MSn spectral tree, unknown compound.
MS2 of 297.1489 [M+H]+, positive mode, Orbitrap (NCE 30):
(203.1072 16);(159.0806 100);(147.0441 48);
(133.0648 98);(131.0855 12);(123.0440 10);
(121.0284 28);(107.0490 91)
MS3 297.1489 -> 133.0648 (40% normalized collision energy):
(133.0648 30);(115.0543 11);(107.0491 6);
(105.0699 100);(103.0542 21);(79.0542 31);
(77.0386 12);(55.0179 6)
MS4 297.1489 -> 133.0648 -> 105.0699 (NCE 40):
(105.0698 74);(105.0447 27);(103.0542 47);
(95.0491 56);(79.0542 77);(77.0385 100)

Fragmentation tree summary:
C19H21O3+ -(C10H12O2)-> C9H9O+ -(CO)-> C8H9+
1. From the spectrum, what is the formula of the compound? C19H20O3
2. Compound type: Diarylheptanoids / Linear diarylheptanoids
3. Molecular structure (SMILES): O=C(C=Cc1ccc(O)cc1)CCCCc1ccc(O)cc1
